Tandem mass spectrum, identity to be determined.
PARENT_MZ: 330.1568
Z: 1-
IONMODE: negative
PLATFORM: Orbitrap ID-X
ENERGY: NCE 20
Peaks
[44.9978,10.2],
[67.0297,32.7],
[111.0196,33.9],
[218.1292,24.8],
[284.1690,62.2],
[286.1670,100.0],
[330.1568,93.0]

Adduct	[M-H]-
Fragments	286.1670 C15H20N5O-; 218.1292 C12H16N3O-; 111.0196 C4H3N2O2-; 67.0297 C3H3N2-; 44.9978 CHO2-
Neutral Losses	CO2 (carbon dioxide) to 286.1670
Formula	C16H21N5O3
Groups	carboxylic acid, amide, piperidine, pyrazole
Smiles	CCCc1cc(C(=O)N2CCC(n3cc(C(=O)O)cn3)CC2)n[nH]1
